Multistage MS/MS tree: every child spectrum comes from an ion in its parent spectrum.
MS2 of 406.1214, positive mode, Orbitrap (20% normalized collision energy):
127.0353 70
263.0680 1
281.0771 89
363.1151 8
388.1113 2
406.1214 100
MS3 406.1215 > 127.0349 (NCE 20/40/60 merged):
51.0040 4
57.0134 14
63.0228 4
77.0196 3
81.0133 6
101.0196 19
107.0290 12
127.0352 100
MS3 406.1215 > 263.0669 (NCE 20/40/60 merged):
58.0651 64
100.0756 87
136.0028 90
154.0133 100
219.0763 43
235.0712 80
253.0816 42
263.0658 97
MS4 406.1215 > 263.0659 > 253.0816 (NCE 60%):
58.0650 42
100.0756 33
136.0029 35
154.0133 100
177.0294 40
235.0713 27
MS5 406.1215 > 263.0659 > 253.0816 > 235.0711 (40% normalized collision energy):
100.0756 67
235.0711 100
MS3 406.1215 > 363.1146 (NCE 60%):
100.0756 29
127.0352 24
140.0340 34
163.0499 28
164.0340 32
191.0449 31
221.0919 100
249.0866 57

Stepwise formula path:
C19H18F2N3O5+ -(CHNO)-> C18H17F2N2O4+
Ionization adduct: [M+H]+
Formula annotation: C19H17F2N3O5
Structure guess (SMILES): CC1COC2Cn3cc(C(=O)NCc4ccc(F)cc4F)c(=O)c(O)c3C(=O)N12
Common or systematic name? Cabotegravir
